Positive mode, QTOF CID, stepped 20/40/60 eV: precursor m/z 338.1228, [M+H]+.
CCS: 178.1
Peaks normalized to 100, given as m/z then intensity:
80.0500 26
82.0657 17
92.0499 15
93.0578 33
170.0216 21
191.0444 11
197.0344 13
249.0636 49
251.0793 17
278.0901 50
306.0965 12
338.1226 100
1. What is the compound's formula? C15H14F3N5O
2. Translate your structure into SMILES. COC1CN(c2ccc(C#N)c(C(F)(F)F)c2)CC1c1c[nH]nn1
